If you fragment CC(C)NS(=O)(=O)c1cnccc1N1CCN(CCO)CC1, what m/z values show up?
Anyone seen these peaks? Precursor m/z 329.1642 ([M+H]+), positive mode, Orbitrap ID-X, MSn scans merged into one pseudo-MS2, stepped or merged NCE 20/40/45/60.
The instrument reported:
+++ [over 30%] at m/z 329.1642 [C14H25N4O3S+].
++ [5 to 30%] at m/z 70.0650 [C4H8N+] 88.0756 [C4H10NO+] 98.0599 [C5H8NO+] 116.0705 137.0168 [C6H5N2S+] 151.0324 [C7H7N2S+] 161.0948 [C9H11N3+] 163.0325 [C8H7N2S+] 204.0591 [C10H10N3S+] 252.0803 [C11H14N3O2S+] 270.0909 [C11H16N3O3S+].
+ [up to 5%] at m/z 72.0443 [C3H6NO+] 146.0712 179.0275 [C8H7N2OS+] 235.0777.
